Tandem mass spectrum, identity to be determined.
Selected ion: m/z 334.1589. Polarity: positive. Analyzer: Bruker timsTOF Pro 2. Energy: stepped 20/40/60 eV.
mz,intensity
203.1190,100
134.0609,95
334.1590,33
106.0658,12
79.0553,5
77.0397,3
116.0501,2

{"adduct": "[M+H]+", "formula": "C17H23N3O2S", "smiles": "NC(=O)c1cccc(CN2CCCC2C(=O)N2CCSCC2)c1"}
